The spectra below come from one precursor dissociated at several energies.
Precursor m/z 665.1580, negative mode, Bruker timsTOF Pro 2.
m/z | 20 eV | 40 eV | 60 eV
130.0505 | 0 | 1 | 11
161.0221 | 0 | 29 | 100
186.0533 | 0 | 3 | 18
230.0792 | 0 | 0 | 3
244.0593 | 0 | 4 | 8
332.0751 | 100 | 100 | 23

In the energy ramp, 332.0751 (C14H13F3NO5-) starts as the base peak and 161.0221 (C7H4F3O-) ends as it.
{"adduct": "[2M-H]-", "fragments": "332.0751 C14H13F3NO5-, 186.0533 C9H7F3N-, 161.0221 C7H4F3O-, 130.0505 C5H8NO3-", "formula": "C14H14F3NO5", "smiles": "O=C(O)C1CN(C(=O)COc2ccc(C(F)(F)F)cc2)CCO1", "name": "4-{2-[4-(trifluoromethyl)phenoxy]acetyl}morpholine-2-carboxylic acid"}
